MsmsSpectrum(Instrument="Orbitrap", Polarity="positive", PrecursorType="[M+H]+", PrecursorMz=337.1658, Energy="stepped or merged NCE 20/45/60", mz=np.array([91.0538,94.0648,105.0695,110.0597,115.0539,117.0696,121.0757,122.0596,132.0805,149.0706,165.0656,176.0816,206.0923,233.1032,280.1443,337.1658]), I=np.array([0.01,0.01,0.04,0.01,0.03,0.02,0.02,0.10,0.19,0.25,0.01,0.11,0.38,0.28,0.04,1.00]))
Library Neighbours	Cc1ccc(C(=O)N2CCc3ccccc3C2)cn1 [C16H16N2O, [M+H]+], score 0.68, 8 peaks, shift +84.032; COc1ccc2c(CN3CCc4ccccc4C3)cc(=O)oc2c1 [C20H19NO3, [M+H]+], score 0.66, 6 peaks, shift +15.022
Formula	C19H20N4O2
Smiles	Cc1cnc2c(c1N1CCc3ccccc3C1)c(=O)n(C)c(=O)n2C
